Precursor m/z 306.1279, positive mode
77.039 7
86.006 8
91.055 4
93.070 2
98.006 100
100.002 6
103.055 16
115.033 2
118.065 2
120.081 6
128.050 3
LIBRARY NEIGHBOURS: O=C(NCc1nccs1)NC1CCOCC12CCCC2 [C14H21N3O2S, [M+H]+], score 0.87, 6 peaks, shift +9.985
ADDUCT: [M+H]+
NEUTRAL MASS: 305.1198
FORMULA: C15H19N3O2S
DIAGNOSTIC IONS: 91.055 = benzyl/tropylium; 77.039 = phenyl
SMILES: CCOC(CNC(=O)NCc1nccs1)c1ccccc1
NAME: 1-(2-ethoxy-2-phenylethyl)-3-[(1,3-thiazol-2-yl)methyl]urea
INSTRUMENT: Bruker timsTOF Pro 2
COLLISION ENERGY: 60 eV
CCS: 170.0
